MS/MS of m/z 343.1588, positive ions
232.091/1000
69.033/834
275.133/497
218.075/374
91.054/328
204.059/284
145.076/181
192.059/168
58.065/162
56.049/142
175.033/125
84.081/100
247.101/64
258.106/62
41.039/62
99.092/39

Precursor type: [M+H]+
Best-fit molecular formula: C18H22N4OS
Annotate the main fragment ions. 275.133 C14H19N4S+; 232.091 C12H14N3S+; 69.033 C4H5O+
Assigned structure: O=C(C1CC1)N1CCCN(c2nnc(Cc3ccccc3)s2)CC1
Which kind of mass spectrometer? Orbitrap ID-X
Which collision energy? NCE 60
